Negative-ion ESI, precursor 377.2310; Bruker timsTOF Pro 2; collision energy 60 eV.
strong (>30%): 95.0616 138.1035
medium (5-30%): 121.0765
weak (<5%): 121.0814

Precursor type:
[M+HCOO]-
Monoisotopic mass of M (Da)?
332.2325
Give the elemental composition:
C17H28N6O
Annotate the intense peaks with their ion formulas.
138.1035 C7H12N3-; 121.0765 C7H9N2-; 95.0616 C5H7N2-
RDBE:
7
Which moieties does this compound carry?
urea; pyrazole
Structure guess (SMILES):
c1(CNC(=O)NC(C)Cc2cc(C)[nH]n2)c(CC)nn(C)c1CC
